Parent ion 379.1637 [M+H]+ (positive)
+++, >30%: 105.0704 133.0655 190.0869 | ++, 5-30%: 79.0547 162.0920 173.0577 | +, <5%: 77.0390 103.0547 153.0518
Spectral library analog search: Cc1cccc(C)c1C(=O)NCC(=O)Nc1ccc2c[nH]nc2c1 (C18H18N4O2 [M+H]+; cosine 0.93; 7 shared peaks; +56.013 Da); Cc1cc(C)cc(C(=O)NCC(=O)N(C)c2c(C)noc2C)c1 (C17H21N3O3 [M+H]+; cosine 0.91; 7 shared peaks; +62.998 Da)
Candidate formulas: C15H27N2O7P (+2.2 ppm), C20H21F3N2O2 (+2.4 ppm), C17H28ClFN2O2S (+5.3 ppm); 101 CHNOPSFCl formulas within 10 ppm
What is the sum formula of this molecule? C20H21F3N2O2
Groups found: amide, benzene ring, trifluoromethyl
Please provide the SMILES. Cc1cc(C)cc(C(=O)NCC(=O)NC(C)c2cccc(C(F)(F)F)c2)c1
Proper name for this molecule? 2-[(3,5-dimethylphenyl)formamido]-N-{1-[3-(trifluoromethyl)phenyl]ethyl}acetamide
MS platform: Bruker timsTOF Pro 2
CE: 20/40/60 eV combined
Collision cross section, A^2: 198.2
